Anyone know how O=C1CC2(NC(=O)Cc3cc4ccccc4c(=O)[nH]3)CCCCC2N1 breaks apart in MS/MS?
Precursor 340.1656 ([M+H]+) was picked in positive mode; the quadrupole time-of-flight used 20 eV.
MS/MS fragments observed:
m/z	Intensität
138.092	39
155.118	4
158.061	10
186.056	9
203.082	59
340.167	100
Collision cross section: 175.0
